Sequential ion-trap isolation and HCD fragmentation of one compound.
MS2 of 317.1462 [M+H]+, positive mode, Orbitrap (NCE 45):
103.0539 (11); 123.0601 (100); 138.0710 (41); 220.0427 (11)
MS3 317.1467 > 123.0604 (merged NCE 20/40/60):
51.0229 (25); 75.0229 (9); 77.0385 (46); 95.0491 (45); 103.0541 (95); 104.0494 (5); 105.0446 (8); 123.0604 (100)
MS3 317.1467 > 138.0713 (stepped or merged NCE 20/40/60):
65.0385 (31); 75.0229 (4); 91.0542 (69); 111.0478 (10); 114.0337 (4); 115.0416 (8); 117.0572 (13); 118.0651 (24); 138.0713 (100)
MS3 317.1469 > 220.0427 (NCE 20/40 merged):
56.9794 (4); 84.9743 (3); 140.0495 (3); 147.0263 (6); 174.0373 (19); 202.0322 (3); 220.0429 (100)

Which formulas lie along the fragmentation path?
C18H19F2N2O+ -(C10H11FN2O)-> C8H8F+
C18H19F2N2O+ -(C10H10FNO)-> C8H9FN+
Formula: C18H18F2N2O
Smiles: c1(C(C)C(=O)Nc2ccc3c(c2F)CCNC3)ccccc1F
